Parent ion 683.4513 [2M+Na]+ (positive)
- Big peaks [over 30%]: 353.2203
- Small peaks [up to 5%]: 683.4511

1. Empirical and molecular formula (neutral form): C20H30N2O2
2. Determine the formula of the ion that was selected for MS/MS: C40H60N4NaO4+
3. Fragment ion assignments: 353.2203 C20H30N2NaO2+
4. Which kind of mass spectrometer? Bruker timsTOF Pro 2
5. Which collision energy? 20 eV
6. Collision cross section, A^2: 284.9
